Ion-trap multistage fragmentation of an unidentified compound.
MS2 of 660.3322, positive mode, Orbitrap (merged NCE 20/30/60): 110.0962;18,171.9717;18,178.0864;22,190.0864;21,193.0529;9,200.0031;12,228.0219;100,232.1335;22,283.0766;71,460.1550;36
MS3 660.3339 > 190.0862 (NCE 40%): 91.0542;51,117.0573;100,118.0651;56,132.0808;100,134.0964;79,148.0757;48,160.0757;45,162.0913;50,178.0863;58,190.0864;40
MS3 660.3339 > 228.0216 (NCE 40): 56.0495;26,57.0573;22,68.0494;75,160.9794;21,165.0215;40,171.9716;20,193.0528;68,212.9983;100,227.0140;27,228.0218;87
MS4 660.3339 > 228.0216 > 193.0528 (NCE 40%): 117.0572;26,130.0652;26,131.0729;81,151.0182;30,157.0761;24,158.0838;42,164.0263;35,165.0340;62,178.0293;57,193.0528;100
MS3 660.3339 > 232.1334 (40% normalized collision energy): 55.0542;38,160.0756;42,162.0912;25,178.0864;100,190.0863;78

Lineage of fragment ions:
C36H52Cl2N3O4+ -(C25H40Cl2N2O2)-> C11H12NO2+
C36H52Cl2N3O4+ -(C22H34Cl2N2O2)-> C14H18NO2+
1. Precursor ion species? [M+H]+
2. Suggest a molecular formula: C36H51Cl2N3O4
3. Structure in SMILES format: CCCCCCCCCCCC(=O)OCN1C(=O)CCc2ccc(OCCCCN3CCN(c4cccc(Cl)c4Cl)CC3)cc21
4. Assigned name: Aripiprazole lauroxil
